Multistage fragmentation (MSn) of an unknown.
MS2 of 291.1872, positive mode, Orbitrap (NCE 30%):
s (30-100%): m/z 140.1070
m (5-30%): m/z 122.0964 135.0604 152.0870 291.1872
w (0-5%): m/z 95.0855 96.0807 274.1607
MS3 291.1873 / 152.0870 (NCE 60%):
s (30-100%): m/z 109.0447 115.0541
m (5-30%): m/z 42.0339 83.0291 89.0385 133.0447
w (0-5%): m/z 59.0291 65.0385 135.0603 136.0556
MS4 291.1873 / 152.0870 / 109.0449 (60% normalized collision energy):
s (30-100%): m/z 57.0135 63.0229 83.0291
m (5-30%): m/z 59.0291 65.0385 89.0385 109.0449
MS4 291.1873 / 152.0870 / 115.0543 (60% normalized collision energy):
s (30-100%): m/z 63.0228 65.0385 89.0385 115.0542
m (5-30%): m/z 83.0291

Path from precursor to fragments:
C17H24FN2O+, minus C8H13NO gives C9H11FN+, minus C2H5N gives C7H6F+
C17H24FN2O+, minus C8H13NO gives C9H11FN+, minus FH4N gives C9H7+
ADDUCT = [M+H]+
FORMULA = C17H23FN2O
SMILES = O=C(CCC1CCNCC1)NC1CC1c1cccc(F)c1
NAME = N-[2-(3-fluorophenyl)cyclopropyl]-3-(piperidin-4-yl)propanamide
